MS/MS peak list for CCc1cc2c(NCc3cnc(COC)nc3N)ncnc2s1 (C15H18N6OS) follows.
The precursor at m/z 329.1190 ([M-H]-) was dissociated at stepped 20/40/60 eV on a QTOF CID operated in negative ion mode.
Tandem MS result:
BIG PEAKS (above 30% of base peak) at m/z 163.020 / 178.044.
MID-SIZE PEAKS (5-30%) at m/z 162.012 / 329.119.
